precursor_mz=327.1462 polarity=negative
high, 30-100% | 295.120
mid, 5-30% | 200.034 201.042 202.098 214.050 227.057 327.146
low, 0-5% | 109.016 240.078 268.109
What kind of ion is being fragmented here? [M-H]-. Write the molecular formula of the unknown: C17H20N4O3. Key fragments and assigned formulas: 295.120 C16H15N4O2-; 227.057 C11H7N4O2-; 200.034 C9H4N4O2-. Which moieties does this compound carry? amide; methoxy; pyridine; pyrazole. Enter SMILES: O(C)c1cc[nH]c(=O)c1C(=O)Nc1cc(C2CC3CCC2C3)[nH]n1. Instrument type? Orbitrap ID-X, MSn scans merged into one pseudo-MS2. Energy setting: NCE 20/30/40/60 merged.
